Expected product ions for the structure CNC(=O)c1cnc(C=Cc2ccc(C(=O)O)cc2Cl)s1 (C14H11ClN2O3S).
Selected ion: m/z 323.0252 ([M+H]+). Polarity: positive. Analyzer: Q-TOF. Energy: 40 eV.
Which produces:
M/Z: 230.028, 186.038, 266.004, 184.022, 219.998, 192.988, 323.025, 287.050, 128.050, 247.993, 204.022, 158.019
abundance: 999, 231, 205, 186, 77, 46, 37, 31, 29, 24, 22, 20
